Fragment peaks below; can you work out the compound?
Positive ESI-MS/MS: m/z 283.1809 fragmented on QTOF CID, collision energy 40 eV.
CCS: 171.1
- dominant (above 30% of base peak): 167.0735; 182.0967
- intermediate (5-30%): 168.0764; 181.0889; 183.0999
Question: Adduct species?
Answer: [M+H]+
Question: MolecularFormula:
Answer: C18H22N2O
Question: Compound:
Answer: 1-({[(4-methylphenyl)(pyridin-2-yl)methyl]amino}methyl)cyclobutan-1-ol
Question: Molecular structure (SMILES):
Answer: N(CC1(O)CCC1)C(c1ccc(C)cc1)c1ccccn1
